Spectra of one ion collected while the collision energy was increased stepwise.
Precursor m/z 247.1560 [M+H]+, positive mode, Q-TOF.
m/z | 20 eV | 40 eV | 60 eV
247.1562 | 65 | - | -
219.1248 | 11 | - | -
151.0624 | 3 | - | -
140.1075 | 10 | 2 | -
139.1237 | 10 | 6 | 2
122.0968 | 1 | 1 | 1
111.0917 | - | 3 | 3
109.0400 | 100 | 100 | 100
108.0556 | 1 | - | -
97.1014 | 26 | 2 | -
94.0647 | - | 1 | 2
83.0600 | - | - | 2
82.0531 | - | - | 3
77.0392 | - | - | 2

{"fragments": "219.1248 C11H15N4O+; 109.0400 C5H5N2O+; 97.1014 C7H13+", "formula": "C13H18N4O", "smiles": "C1CCCC1(CC)c1noc(-c2cc(C)[nH]n2)n1"}
